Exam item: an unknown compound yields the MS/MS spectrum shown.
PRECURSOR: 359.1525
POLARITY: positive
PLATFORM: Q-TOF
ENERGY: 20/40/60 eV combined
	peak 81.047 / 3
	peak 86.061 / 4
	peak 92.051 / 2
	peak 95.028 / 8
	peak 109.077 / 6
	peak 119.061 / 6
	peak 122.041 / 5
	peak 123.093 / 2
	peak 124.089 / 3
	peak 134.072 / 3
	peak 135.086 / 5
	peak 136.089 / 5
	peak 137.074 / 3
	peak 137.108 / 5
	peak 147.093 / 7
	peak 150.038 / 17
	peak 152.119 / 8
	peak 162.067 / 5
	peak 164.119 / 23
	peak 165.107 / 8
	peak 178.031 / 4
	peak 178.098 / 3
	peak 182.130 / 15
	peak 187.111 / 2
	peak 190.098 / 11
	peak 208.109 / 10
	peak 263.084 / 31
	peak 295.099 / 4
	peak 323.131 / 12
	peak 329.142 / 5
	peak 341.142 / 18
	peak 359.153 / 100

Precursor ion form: [M+H]+
Write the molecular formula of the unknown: C18H19FN4O3
Resolved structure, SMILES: CCn1nccc1C1OCCC1NC(=O)Cc1noc2ccc(F)cc12
